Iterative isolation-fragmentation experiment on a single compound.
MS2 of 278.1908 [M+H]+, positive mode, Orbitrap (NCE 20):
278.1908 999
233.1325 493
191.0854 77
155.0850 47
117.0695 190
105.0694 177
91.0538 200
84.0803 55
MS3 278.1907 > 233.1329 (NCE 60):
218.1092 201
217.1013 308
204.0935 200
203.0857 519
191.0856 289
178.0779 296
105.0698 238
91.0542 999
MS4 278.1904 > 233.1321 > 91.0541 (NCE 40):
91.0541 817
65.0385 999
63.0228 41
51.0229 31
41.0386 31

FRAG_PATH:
C20H24N+ -(C2H7N)-> C18H17+ -(C11H10)-> C7H7+
Question: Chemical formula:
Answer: C20H23N
Question: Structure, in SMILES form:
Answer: CN(C)CCC=C1c2ccccc2CCc2ccccc21
Question: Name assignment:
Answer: amitriptyline
